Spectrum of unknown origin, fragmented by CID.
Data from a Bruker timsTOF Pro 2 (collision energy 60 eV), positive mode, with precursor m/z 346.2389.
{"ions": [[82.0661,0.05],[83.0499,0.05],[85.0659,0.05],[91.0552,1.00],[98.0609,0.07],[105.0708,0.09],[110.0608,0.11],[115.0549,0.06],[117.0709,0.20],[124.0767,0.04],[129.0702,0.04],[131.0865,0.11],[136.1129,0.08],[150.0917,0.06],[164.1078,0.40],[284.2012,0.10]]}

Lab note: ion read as [M+H]+, so M = 346.2389 - 1.0073 = 345.2316 Da.
There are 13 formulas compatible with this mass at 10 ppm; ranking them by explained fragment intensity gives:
C21H31NO3 +3.6 ppm, 100%
C19H28FN5 -3.6 ppm, 87%
C15H32N5O2P +6.6 ppm, 83%
m/z 110.0608: C6H8NO+ (C21H31NO3); unassigned (C19H28FN5).
best_formula=C21H31NO3 ppm_error=+3.6 rdbe=7
Annotated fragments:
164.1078 C10H14NO+, loss of C11H18O2
131.0865 C10H11+, loss of C11H21NO3
117.0709 C9H9+, loss of C12H23NO3
110.0608 C6H8NO+, loss of C15H24O2
91.0552 C7H7+, loss of C14H25NO3; benzyl/tropylium
Fragment-to-structure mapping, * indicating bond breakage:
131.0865 *C(*)CCCc1ccccc1
117.0709 *CCCc1ccccc1
110.0608 *C(=O)N1CCCC(*)C1
91.0552 *Cc1ccccc1
Our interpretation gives 1-(4-methoxyoxane-4-carbonyl)-3-(3-phenylpropyl)piperidine (C21H31NO3): COC1(C(=O)N2CCCC(CCCc3ccccc3)C2)CCOCC1
